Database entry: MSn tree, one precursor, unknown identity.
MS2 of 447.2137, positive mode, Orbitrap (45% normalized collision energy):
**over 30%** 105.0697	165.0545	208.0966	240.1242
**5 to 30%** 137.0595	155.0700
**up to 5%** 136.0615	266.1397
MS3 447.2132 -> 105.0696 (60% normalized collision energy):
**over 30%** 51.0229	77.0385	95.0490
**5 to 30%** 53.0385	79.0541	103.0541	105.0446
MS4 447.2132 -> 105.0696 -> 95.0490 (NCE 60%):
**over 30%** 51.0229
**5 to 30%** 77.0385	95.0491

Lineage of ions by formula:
C24H27N6O3+ -(C16H18N6O3)-> C8H9+
Adduct: [M+H]+
Formula: C24H26N6O3
Smiles: COc1cc(OC)cc(C(=O)NCCn2ncc3c(NCCc4ccccc4)ncnc32)c1
